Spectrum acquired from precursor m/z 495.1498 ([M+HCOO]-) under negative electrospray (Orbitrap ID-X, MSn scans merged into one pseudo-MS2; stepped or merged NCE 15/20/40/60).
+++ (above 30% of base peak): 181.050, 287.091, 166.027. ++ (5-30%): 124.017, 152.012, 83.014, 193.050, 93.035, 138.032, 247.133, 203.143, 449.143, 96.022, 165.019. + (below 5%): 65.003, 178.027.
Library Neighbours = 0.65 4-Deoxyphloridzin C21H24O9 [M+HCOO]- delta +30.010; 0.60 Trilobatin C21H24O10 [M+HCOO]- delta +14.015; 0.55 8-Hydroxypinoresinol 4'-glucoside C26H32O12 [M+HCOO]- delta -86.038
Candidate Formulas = C13H23ClF4N8O3 (-0.4 ppm), C14H29F2N4O6PS (+0.6 ppm), C14H27ClF3N6O3P (-1.5 ppm), C22H26O10 (-2.2 ppm); 140 CHNOPSFCl formulas within 5 ppm
Formula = C22H26O10
Fragments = 287.091 C16H15O5-; 181.050 C9H9O4-; 166.027 C8H6O4-; 152.012 C7H4O4-; 124.017 C6H4O3-
Class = Flavonoids / Flavonoid glycosides
Np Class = Shikimates and Phenylpropanoids; Flavonoids; Chalcones
Groups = ketone; phenol; alcohol; methoxy; glycoside; benzene ring
Smiles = COc1ccc(CCC(=O)c2c(O)cc(O)cc2OC2OC(CO)C(O)C(O)C2O)cc1
Name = 4-Methoxyphlorizin
